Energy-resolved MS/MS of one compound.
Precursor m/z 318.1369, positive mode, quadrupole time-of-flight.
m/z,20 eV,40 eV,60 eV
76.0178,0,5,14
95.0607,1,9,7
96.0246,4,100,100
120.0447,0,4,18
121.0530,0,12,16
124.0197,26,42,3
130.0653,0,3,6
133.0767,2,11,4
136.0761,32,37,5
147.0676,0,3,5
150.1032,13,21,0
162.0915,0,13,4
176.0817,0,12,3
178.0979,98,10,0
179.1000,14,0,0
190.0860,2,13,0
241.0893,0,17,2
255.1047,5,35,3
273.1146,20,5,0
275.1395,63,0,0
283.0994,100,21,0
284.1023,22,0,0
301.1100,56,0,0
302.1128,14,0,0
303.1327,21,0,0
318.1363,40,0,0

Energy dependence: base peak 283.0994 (C15H12FN4O+) at low CE -> 96.0246 (C5H3FN+) at high CE.
Adduct: [M+H]+
Fragments: 301.1100 C15H14FN4O2+, 283.0994 C15H12FN4O+, 273.1146 C14H14FN4O+, 255.1047 C14H12FN4+, 241.0893 C13H10FN4+, 178.0979 C9H12N3O+, 176.0817 C9H10N3O+, 124.0197 C6H3FNO+
Formula: C15H16FN5O2
Smiles: Cn1nccc1C1NC(=O)CCC1NC(=O)c1ccc(F)cn1
Name: 5-fluoro-N-[(2R,3R)-2-(1-methyl-1H-pyrazol-5-yl)-6-oxopiperidin-3-yl]pyridine-2-carboxamide
